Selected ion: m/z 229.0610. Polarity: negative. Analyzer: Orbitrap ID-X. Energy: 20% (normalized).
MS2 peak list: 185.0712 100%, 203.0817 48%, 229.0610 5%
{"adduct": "[M-H]-", "formula": "C12H10N2O3", "fragments": "185.0712 C11H9N2O-", "groups": "carboxylic acid; methoxy; benzene ring; pyrimidine", "smiles": "c1ccc(-c2ncc(C(=O)O)cn2)c(OC)c1"}
